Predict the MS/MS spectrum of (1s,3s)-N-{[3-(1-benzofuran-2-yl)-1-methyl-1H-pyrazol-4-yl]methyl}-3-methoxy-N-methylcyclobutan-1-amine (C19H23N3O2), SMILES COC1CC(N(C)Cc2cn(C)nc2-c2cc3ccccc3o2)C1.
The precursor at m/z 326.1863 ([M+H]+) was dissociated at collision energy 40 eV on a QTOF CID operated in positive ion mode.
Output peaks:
DOMINANT, > 30 %: m/z 211.087 [C13H11N2O+]
INTERMEDIATE, 5–30 %: m/z 80.049 [C5H6N+] / 115.055 / 142.066 / 156.081 / 168.069 [C11H8N2+] / 170.061 / 182.073 / 183.092 [C12H11N2+] / 184.077
MINOR, ≤ 5 %: m/z 132.045 / 143.049
